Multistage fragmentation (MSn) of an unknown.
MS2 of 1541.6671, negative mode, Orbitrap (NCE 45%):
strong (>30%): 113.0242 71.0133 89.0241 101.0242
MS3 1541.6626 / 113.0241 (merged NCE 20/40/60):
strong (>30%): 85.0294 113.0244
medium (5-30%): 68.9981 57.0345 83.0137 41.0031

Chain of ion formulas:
C70H109O37-, minus C65H104O34 gives C5H5O3-
Q: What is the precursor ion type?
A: [M-H]-
Q: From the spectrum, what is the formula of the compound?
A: C70H110O37
Q: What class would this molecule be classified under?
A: Lipids and lipid-like molecules > Prenol lipids > Terpene glycosides
Q: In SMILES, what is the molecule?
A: CC1OC(OC2C(C)OC(OC(=O)C34CCC(C)(C)CC3C3=CCC5C6(C)CCC(OC7OC(C(=O)O)C(O)C(OC8OCC(O)C(O)C8O)C7OC7OC(CO)C(O)C(O)C7O)C(C)(C=O)C6CCC5(C)C3(C)CC4O)C(OC3OC(CO)C(O)C(O)C3O)C2O)C(O)C(O)C1OC1OCC(O)C(O)C1O
